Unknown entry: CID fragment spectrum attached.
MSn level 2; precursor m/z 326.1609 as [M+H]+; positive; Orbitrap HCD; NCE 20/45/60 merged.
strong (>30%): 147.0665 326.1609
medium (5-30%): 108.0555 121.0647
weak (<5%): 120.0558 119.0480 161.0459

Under [M+H]+, neutral M equals 326.1609 - 1.0073 = 325.1536 Da.
15 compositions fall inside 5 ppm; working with C17H19N5O2 (-0.8 ppm; RDBE 11).
Peak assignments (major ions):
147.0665 C7H7N4+, loss of C10H13NO2
121.0647 C8H9O+, loss of C9H11N5O
120.0558 C6H6N3+, loss of C11H14N2O2
Identified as 3-({IMIDAZO[1,2-A]PYRAZIN-3-YL}AMINO)-N-[(3-METHOXYPHENYL)METHYL]PROPANAMIDE (C17H19N5O2); SMILES: COc1cccc(CNC(=O)CCNc2cnc3cnccn23)c1
